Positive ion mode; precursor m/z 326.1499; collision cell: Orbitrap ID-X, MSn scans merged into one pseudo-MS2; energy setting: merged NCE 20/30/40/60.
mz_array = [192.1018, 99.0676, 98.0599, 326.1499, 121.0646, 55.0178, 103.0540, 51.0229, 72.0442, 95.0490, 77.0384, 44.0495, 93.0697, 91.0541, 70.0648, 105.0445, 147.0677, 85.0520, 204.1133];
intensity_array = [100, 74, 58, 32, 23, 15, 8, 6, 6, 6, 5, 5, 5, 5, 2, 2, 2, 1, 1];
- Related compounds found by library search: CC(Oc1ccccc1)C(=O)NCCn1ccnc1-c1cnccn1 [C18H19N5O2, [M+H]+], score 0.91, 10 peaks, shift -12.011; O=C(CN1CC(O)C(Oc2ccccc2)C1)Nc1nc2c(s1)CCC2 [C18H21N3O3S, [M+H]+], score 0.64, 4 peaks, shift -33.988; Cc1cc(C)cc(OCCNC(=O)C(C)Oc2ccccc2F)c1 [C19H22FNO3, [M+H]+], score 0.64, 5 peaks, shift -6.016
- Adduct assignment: [M+H]+
- Empirical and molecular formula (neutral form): C18H19N3O3
- SMILES: CC(Oc1ccccc1)C(=O)NCCn1cc(-c2ccoc2)cn1
